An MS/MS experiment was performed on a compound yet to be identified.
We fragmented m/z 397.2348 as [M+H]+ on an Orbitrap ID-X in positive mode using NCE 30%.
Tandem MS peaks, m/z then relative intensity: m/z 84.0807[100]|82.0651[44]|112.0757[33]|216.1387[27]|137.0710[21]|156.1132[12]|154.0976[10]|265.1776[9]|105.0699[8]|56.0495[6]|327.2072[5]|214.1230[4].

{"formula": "C21H28N6O2", "smiles": "O=C(NC1CCN(C(=O)CCc2ccccc2)CC1)C1CCc2nnnn2CC1"}
